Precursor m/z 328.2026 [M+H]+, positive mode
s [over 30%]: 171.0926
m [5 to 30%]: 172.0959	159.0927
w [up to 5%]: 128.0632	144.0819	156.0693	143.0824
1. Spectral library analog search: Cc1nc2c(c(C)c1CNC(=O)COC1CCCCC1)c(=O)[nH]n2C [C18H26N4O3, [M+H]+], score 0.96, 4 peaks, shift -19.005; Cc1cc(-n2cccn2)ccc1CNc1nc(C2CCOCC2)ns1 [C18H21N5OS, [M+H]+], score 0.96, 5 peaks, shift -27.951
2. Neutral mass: 327.1947
3. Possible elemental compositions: C11H27ClFN7O (+1.1 ppm), C19H25N3O2 (+2.0 ppm), C14H26ClN7 (+4.6 ppm), C17H24F3N3 (+9.4 ppm); 27 CHNOPSFCl formulas within 10 ppm
4. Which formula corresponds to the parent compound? C19H25N3O2
5. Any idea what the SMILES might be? c1(-n2cccn2)ccc(CNC(=O)CC2CC(OCC)C2)c(C)c1
6. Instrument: Bruker timsTOF Pro 2
7. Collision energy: 40 eV
8. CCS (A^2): 170.7
